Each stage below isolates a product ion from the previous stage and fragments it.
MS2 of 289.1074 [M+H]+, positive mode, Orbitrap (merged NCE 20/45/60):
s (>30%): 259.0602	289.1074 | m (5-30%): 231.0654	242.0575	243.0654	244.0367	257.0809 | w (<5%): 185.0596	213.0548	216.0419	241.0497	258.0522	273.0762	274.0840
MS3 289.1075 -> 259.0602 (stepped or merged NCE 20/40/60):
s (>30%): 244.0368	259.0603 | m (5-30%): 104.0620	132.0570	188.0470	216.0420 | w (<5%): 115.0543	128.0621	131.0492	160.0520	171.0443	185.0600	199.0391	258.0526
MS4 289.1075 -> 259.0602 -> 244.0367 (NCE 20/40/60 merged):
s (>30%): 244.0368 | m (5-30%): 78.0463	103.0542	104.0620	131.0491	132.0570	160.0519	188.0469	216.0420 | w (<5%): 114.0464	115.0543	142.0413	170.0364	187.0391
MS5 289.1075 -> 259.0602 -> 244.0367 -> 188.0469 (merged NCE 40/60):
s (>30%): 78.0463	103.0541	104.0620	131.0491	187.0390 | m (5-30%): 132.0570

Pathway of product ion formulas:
C16H17O5+ -(C2H6)-> C14H11O5+ -(CH3)-> C13H8O5+ -(C2O2)-> C11H8O3+
1. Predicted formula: C16H16O5
2. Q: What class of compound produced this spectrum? Phenylpropanoids and polyketides > Coumarins and derivatives > Pyranocoumarins
3. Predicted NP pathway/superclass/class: Shikimates and Phenylpropanoids; Coumarins
4. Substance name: Racemosin
5. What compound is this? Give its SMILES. COc1c2c(c(OC)c3oc(=O)ccc13)OC(C)(C)C=C2
